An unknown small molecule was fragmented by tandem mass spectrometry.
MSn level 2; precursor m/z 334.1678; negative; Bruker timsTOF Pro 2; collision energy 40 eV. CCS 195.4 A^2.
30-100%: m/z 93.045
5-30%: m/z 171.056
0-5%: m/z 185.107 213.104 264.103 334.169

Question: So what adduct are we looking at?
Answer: [M-H]-
Question: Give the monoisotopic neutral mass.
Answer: 335.1746
Question: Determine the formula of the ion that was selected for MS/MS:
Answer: C19H20N5O-
Question: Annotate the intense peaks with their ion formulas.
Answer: 213.104 C13H13N2O-, 93.045 C5H5N2-
Question: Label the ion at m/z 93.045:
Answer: C5H5N2-
Question: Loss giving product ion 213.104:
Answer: C6H7N3
Question: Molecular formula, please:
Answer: C19H21N5O
Question: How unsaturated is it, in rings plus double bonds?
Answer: 12
Question: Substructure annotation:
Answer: amide, benzene ring, pyrazole
Question: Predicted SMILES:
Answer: CCCc1c(NC(=O)c2ccnnc2C)cnn1-c1ccccc1C
